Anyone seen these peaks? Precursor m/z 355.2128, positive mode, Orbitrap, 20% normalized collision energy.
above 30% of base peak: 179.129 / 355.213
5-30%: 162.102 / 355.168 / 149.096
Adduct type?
[M+H]+
Which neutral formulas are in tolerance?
C20H26N4O2 (-0.1 ppm), C17H30ClF3N2 (+1.6 ppm), C12H30N6O4S (+1.7 ppm); 19 CHNOPSFCl formulas within 5 ppm
Best-fit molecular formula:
C20H26N4O2
Main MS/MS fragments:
179.129 C9H15N4+; 162.102 C9H12N3+; 149.096 C10H13O+
Structure, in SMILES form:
CCC(C(=O)NC1CCCN(c2cccnn2)C1)c1ccc(OC)cc1
